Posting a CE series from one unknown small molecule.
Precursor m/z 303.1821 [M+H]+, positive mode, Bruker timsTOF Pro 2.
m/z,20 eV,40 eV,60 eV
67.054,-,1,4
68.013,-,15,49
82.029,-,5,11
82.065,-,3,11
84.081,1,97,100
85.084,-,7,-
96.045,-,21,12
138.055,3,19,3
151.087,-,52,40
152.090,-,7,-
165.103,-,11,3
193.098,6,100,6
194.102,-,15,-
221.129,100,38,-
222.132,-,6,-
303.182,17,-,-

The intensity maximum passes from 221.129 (C12H17N2O2+) at low energy to 84.081 (C5H10N+) at high energy.
Q: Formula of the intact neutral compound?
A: C16H22N4O2
Q: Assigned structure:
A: CCc1noc(C)c1C(=O)N1CCCC1Cn1cc(C)cn1
Q: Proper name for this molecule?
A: 3-ethyl-5-methyl-4-{2-[(4-methyl-1H-pyrazol-1-yl)methyl]pyrrolidine-1-carbonyl}-1,2-oxazole
